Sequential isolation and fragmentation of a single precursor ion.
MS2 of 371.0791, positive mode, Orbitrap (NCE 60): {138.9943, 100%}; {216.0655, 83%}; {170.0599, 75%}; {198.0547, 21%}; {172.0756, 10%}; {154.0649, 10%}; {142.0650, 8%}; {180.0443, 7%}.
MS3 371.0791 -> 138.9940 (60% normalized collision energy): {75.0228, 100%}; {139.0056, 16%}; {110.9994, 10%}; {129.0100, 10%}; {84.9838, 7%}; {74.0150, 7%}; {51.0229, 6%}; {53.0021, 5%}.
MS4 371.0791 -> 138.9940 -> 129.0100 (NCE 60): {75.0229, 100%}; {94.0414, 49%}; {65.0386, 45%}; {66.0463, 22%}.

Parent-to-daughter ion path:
C19H16ClN2O4+ -(C12H12N2O3)-> C7H4ClO+
Which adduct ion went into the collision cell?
[M+H]+
Deduce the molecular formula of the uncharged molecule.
C19H15ClN2O4
What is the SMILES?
O=C(NC(Cc1cc(=O)[nH]c2ccccc12)C(=O)O)c1ccccc1Cl
